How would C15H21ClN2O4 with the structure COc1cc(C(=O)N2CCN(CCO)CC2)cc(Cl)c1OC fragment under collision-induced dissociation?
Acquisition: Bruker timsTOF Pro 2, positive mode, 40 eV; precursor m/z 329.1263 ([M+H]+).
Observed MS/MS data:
77.0388/0.05(C6H5+)  79.0546/0.03(C6H7+)  108.0578/0.08  111.0008/0.02(C6H4Cl+)  121.0289/0.02(C7H5O2+)
128.0029/0.05(C6H5ClO+)  136.0527/0.04  143.0265/0.04(C7H8ClO+)  155.9978/0.13(C7H5ClO2+)  171.0214/0.10(C8H8ClO2+)
199.0162/1.00(C9H8ClO3+)
Collision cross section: 185.0
